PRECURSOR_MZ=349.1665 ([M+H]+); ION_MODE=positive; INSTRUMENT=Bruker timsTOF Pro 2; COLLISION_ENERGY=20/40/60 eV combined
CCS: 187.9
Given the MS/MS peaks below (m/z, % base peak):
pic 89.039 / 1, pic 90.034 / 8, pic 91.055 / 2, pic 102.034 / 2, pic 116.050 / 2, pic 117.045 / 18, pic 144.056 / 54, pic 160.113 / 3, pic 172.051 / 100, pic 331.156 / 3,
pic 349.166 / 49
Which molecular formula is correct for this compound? C20H20N4O2
Give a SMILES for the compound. c1cccc(C2(CO)CCN(C(=O)c3ccc(-c4ncn[nH]4)cc3)C2)c1
What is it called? {3-phenyl-1-[4-(1H-1,2,4-triazol-5-yl)benzoyl]pyrrolidin-3-yl}methanol
